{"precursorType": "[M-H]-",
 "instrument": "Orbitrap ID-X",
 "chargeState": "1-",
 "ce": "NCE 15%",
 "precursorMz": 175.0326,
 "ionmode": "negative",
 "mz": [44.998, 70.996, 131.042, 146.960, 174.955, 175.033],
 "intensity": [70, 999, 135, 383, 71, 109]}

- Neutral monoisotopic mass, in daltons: 176.0397
- Product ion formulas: 44.998 CHO2-
- Provide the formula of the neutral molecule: C6H6F2N2O2
- Substructure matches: carboxylic acid; pyrazole
- Predicted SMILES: Cc1cc(C(=O)O)nn1C(F)F
- Compound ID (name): 1-(difluoromethyl)-5-methyl-1H-pyrazole-3-carboxylic acid
